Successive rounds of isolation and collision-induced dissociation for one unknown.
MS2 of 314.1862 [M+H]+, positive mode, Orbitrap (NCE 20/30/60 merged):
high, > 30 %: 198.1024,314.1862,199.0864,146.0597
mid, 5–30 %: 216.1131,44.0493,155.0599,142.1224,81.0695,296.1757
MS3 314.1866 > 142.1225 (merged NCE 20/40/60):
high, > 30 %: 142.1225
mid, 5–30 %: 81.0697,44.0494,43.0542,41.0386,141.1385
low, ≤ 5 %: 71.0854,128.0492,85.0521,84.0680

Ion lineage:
C18H24N3O2+ -(C10H8N2O)-> C8H16NO+
Question: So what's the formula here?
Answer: C18H23N3O2
Question: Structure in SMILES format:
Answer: CC(C)CCC(=O)NCCNC(=O)c1ccc2ccccc2n1
